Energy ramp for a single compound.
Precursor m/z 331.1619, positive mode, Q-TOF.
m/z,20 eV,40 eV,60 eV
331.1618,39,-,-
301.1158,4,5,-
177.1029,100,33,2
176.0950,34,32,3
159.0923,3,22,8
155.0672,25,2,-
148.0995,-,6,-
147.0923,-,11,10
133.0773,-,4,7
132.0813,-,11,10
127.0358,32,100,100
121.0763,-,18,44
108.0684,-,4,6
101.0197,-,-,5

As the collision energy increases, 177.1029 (C10H13N2O+) gives way to 127.0358 (C7H5F2+) as the dominant ion.
1. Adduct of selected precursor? [M+H]+
2. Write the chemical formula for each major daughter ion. 177.1029 C10H13N2O+; 176.0950 C10H12N2O+; 155.0672 C9H9F2+; 132.0813 C9H10N+; 127.0358 C7H5F2+; 121.0763 C7H9N2+
3. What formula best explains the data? C19H20F2N2O
4. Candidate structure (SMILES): CCC(Nc1ccc2c(c1)CCCC(=O)N2)c1cc(F)ccc1F
